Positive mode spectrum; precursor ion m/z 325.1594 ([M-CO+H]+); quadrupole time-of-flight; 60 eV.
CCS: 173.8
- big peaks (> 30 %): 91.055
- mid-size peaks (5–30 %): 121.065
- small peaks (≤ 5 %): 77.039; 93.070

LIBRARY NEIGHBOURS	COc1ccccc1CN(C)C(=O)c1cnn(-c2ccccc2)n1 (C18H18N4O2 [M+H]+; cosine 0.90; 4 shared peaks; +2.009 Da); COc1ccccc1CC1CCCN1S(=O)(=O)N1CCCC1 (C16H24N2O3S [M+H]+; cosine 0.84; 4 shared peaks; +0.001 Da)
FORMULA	C17H24N2O4S
FRAGMENTS	121.065 C8H9O+; 93.070 C7H9+; 91.055 C7H7+
GROUPS	lactam, sulfonamide, benzene ring, piperazine
SMILES	CC(C)CN1CCN(S(=O)(=O)c2ccc3c(c2)CCCO3)CC1=O
